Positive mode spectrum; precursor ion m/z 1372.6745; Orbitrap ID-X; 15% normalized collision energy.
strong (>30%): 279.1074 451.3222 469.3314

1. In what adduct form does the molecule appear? [M+NH4]+
2. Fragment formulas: 279.1074 C11H19O8+
3. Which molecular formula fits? C63H102O31
4. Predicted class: Prenol lipids / Terpene glycosides
5. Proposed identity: Mi-saponin B
6. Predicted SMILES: CC1OC(OC2C(O)COC(OC3C(C)OC(OC4C(OC(=O)C56CCC(C)(C)CC5C5=CCC7C8(C)CC(O)C(OC9OC(CO)C(O)C(O)C9O)C(C)(CO)C8C(O)CC7(C)C5(C)CC6)OCC(O)C4O)C(O)C3OC3OCC(O)(CO)C3O)C2O)C(O)C(O)C1O
7. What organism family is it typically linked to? Sapotaceae
